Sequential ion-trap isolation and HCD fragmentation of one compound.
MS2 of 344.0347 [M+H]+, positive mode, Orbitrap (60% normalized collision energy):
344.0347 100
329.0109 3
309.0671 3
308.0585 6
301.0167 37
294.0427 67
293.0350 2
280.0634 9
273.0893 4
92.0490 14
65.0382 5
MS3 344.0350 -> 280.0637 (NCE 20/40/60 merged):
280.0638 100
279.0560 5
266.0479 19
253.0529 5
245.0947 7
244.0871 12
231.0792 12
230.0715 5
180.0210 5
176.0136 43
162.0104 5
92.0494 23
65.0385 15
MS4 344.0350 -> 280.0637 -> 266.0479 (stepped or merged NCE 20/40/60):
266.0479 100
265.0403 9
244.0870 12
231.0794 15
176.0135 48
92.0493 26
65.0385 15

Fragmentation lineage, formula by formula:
C17H12Cl2N3O+ -(CHClO)-> C16H11ClN3+ -(CH2)-> C15H9ClN3+
formula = C17H11Cl2N3O
smiles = Cn1c(=O)c(-c2nc3ccccc3[nH]2)c(Cl)c2cc(Cl)ccc21
name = 3-(1H-benzimidazol-2-yl)-4,6-dichloro-1-methyl-2(1H)-quinolinone
